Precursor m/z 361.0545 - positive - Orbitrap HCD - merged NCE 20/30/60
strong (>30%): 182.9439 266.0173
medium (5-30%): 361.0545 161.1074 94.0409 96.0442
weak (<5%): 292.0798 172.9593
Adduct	[M+H]+
Formula	C17H17BrN2O2
Smiles	O=C(c1ccccc1Br)N1CCC(COc2ccccn2)C1
